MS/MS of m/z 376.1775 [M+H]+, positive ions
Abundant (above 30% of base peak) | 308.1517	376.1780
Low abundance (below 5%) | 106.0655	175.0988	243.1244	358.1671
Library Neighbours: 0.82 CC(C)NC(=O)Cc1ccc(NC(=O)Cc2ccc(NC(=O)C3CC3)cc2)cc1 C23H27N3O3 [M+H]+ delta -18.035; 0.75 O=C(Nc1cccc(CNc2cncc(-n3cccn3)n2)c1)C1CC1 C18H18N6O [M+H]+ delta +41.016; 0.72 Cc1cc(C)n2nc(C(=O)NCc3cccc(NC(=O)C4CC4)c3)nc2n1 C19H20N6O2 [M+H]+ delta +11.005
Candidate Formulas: C21H21N5O2 (+1.9 ppm), C15H31F2NO3S2 (-3.0 ppm), C15H29ClF3N3S (-5.5 ppm); 71 CHNOPSFCl formulas within 10 ppm
Formula: C21H21N5O2
Smiles: Cc1nc(-c2cccc(NC(=O)Cc3ccc(NC(=O)C4CC4)cc3)c2)n[nH]1
Instrument: Bruker timsTOF Pro 2
Collision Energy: 20 eV
Ccs: 189.9
